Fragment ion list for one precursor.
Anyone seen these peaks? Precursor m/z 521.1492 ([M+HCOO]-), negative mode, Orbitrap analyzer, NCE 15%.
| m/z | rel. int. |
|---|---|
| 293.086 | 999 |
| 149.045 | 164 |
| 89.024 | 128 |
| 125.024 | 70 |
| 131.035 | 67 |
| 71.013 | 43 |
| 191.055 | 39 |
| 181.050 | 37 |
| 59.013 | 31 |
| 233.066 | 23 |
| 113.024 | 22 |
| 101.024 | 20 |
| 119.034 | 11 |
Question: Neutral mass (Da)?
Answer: 476.1530
Question: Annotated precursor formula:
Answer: C21H29O15-
Question: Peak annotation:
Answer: 293.086 C11H17O9-, 149.045 C5H9O5-, 131.035 C5H7O4-, 125.024 C6H5O3-, 89.024 C3H5O3-
Question: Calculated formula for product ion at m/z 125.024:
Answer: C6H5O3-
Question: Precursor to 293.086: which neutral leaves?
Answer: C10H12O6
Question: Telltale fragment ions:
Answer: 113.024 = hexuronic-acid or hexose ring fragment, 59.013 = acetate or sugar cross-ring ion
Question: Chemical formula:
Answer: C20H28O13
Question: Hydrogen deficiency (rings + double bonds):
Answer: 7
Question: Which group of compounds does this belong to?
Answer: Carbohydrates and carbohydrate conjugates
Question: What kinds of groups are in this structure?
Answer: ester; alcohol; methoxy; glycoside; benzene ring
Question: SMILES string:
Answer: COC(=O)c1ccc(OC)cc1OC1OC(COC2OCC(O)C(O)C2O)C(O)C(O)C1O
Question: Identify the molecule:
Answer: Primeverin
